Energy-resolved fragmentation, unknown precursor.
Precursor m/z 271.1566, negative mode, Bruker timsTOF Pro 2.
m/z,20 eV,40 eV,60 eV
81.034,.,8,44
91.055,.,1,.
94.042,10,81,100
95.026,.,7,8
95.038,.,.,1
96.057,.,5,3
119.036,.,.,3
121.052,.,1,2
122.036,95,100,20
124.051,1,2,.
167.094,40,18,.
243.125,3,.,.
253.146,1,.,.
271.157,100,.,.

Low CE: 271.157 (C15H19N4O-) most intense. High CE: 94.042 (C4H4N3-) most intense.
What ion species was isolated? [M-H]-. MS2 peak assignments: 167.094 C7H11N4O-; 122.036 C5H4N3O-; 94.042 C4H4N3-; 81.034 C5H5O-. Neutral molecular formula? C15H20N4O. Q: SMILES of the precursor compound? C(C)N(Cc1ccccc1C)C(=O)CCc1nnc[nH]1.
